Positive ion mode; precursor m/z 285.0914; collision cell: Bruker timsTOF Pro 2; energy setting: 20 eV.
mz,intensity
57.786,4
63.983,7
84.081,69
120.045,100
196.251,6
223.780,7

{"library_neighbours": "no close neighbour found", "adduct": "[M+H]+", "candidate_formulas": "C9H14F6O3 (-2.1 ppm), C12H16N2O4S (+3.7 ppm), C10H18F2N2OS2 (+4.4 ppm), C7H14F2N6O2S (-9.1 ppm), C18H11F3 (+10.0 ppm); 41 CHNOPSFCl formulas within 10 ppm", "formula": "C12H16N2O4S", "rdbe": "6", "smiles": "O=C(O)c1cccc(NS(=O)(=O)N2CCCCC2)c1"}
